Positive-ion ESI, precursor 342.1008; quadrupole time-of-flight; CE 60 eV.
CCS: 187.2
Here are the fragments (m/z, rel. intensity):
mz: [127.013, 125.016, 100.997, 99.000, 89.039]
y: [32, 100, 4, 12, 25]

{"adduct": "[M+H]+", "formula": "C18H16ClN3O2", "smiles": "c1(CN(C)C(=O)c2ccc(-c3nc(C)no3)cc2)ccc(Cl)cc1"}
